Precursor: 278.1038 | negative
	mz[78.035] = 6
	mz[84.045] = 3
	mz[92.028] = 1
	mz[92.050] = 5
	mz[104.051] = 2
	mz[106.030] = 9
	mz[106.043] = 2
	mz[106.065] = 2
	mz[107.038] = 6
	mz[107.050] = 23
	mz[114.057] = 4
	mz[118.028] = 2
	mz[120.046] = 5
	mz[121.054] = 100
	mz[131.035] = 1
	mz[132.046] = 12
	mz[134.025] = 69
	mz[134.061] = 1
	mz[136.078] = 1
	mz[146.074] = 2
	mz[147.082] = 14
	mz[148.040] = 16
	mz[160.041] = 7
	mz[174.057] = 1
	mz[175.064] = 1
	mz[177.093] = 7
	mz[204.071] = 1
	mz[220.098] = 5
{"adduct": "[M-H]-", "neutral_mass": "279.1107", "formula": "C14H17NO5", "fragments": "148.040 C8H6NO2-; 134.025 C7H4NO2-; 132.046 C8H6NO-; 121.054 C7H7NO-; 107.050 C7H7O-", "smiles": "Cc1cc(OCC(=O)O)ccc1NC(=O)C1CCCO1", "instrument": "Bruker timsTOF Pro 2", "collision_energy": "60 eV", "ccs": "177.1"}
